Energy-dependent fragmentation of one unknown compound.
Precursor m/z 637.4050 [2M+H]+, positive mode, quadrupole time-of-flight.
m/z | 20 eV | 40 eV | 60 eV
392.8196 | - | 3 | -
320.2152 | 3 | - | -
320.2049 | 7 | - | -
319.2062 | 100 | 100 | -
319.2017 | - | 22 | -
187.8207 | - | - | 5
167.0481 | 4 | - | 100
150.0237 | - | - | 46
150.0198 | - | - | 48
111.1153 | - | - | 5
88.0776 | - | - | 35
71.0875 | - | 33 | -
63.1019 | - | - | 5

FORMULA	C15H30N2O3S
SMILES	CCC(C)(C)C1CCC(NS(=O)(=O)N2CCOCC2)CC1
